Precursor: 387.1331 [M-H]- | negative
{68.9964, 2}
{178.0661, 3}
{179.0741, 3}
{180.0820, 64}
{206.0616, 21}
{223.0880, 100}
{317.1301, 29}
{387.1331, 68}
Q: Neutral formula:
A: C21H19F3N2O2
Q: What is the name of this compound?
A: 2-(9H-carbazol-1-yl)-1-[5-hydroxy-5-(trifluoromethyl)-2-azabicyclo[2.2.1]heptan-2-yl]ethan-1-one
Q: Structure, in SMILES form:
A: O=C(Cc1cccc2c1[nH]c1ccccc12)N1CC2CC1CC2(O)C(F)(F)F
Q: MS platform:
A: Bruker timsTOF Pro 2
Q: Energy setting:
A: 20/40/60 eV combined
Q: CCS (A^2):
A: 180.8
